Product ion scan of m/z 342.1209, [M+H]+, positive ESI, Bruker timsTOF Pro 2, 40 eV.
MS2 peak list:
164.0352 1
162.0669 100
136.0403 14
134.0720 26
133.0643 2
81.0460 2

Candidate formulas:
C13H24FNO4S2 (+1.6 ppm), C16H15N5O4 (+3.6 ppm), C11H21FN3O6P (-4.6 ppm), C13H19ClF3N3O2 (+5.4 ppm), C11H16ClN9O2 (+6.1 ppm); 62 CHNOPSFCl formulas within 10 ppm
Molecular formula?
C16H15N5O4
Fragment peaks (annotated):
162.0669 C8H8N3O+; 136.0403 C7H6NO2+; 134.0720 C7H8N3+
Detected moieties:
ester; amide; methoxy; pyridine; furan
Proposed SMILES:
COC(=O)c1ccc(C(=O)NCCc2nnc(-c3ccco3)[nH]2)nc1
Title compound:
methyl 6-({2-[5-(furan-2-yl)-4H-1,2,4-triazol-3-yl]ethyl}carbamoyl)pyridine-3-carboxylate
